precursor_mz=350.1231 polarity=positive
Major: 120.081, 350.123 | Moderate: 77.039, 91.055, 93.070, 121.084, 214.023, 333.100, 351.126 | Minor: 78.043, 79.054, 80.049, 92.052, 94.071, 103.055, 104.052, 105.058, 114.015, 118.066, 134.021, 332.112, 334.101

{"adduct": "[M+H]+", "neutral_mass": "349.1150", "formula": "C16H14F3N5O", "smiles": "Cc1cnc(CNC(=O)c2cc3nccc(C(F)(F)F)n3n2)c(C)c1", "instrument": "Bruker timsTOF Pro 2", "collision_energy": "20/40/60 eV combined", "ccs": "180.1"}
